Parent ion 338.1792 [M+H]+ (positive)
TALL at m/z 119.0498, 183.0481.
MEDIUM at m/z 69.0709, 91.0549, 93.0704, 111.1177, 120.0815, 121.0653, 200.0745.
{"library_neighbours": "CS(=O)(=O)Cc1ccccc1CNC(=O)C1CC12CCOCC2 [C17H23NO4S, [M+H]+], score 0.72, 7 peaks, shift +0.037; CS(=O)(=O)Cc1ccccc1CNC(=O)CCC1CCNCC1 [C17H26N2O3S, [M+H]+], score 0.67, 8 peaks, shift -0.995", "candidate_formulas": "C8H23ClF3N9 (+0.7 ppm), C18H27NO3S (+2.3 ppm), C16H29F2NS2 (+2.9 ppm), C17H30Cl2FN (-6.0 ppm), C15H29Cl2N3O (+9.4 ppm); 29 CHNOPSFCl formulas within 10 ppm", "formula": "C18H27NO3S", "fragments": "200.0745 C9H14NO2S+; 183.0481 C9H11O2S+; 121.0653 C8H9O+; 120.0815 C8H10N+; 119.0498 C8H7O+; 111.1177 C8H15+; 91.0549 C7H7+; 69.0709 C5H9+", "rdbe": "6", "groups": "amide; sulfone; benzene ring", "smiles": "c1cccc(CNC(=O)C2CCC(CC)CC2)c1CS(C)(=O)=O", "instrument": "Bruker timsTOF Pro 2", "collision_energy": "40 eV", "ccs": "183.2"}
